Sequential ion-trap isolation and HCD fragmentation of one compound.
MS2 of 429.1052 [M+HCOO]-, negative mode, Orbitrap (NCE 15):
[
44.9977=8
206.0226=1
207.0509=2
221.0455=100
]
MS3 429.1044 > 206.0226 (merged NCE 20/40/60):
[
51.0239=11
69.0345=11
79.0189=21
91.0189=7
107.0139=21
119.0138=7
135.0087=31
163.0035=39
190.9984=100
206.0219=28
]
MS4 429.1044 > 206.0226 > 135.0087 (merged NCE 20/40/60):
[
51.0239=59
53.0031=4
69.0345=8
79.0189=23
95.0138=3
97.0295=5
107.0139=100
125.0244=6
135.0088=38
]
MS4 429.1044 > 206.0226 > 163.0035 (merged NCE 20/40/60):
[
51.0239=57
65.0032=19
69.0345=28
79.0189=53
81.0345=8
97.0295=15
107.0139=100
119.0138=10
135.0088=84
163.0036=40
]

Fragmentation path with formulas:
C18H21O12- -(C8H15O7)-> C10H6O5- -(C2H3O)-> C8H3O4-
{"formula": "C17H20O10", "name": "Calycanthoside", "smiles": "COc1cc2ccc(=O)oc2c(OC)c1OC1OC(CO)C(O)C(O)C1O", "reported_from": "Eleutherococcus senticosus, Salsola laricifolia, Artemisia minor"}
